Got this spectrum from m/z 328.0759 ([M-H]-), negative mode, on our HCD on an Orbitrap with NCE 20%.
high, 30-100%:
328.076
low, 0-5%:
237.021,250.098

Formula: C16H15N3O3S
Smiles: CS(=O)(=O)Nc1ccc2ncn(Cc3ccccc3)c(=O)c2c1
